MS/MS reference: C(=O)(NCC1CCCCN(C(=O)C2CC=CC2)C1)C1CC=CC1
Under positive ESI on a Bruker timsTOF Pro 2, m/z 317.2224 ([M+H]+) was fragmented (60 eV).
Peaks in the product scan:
Big peaks (above 30% of base peak) at m/z 67.0544 [C5H7+] / 112.1125 [C7H14N+].
Mid-size peaks (5-30%) at m/z 65.0386 [C5H5+] / 95.0858 [C7H11+] / 84.0810 [C5H10N+] / 110.0966 [C7H12N+].
Small peaks (below 5%) at m/z 95.0496 [C6H7O+] / 83.0856 [C6H11+] / 93.0698 [C7H9+] / 70.0649 [C4H8N+].
CCS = 178.8
